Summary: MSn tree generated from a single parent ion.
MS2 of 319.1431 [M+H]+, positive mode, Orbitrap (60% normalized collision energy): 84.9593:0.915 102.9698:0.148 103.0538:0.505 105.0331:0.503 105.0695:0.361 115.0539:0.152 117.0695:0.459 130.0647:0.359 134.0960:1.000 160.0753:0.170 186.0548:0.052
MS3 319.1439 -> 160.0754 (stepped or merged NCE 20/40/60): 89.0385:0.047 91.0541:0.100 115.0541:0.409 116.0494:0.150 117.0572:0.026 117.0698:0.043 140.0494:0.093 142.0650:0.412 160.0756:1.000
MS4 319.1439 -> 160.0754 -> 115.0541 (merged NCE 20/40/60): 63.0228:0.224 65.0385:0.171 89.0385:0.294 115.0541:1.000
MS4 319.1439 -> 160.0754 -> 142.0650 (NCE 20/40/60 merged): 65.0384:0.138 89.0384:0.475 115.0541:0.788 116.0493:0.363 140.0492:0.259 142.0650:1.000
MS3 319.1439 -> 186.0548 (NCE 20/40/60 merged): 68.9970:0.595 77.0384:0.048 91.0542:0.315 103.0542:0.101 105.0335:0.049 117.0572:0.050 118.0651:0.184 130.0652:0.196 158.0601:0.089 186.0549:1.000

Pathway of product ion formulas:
C20H19N2O2+ -(C10H9NO)-> C10H10NO+ -(CH3NO)-> C9H7+
C20H19N2O2+ -(C10H9NO)-> C10H10NO+ -(H2O)-> C10H8N+
C20H19N2O2+ -(C9H11N)-> C11H8NO2+
Composition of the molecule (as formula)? C20H18N2O2
SMILES: O=C(Cc1cc(-c2ccccc2)on1)N1CCc2ccccc2C1
